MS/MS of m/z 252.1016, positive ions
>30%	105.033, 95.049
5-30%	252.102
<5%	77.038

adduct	[M+H]+
candidate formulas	C6H11F2N7O2 (+0.4 ppm), C16H13NO2 (-1.2 ppm), C8H17N3O4S (+1.4 ppm), C11H14ClN5 (+2.2 ppm), C8H15ClFN5O (-2.4 ppm); 11 CHNOPSFCl formulas within 5 ppm
formula	C16H13NO2
smiles	[nH]1c(C(=O)c2ccccc2)cc2cc(OC)ccc12
instrument	Orbitrap ID-X
collision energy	merged NCE 20/30/60
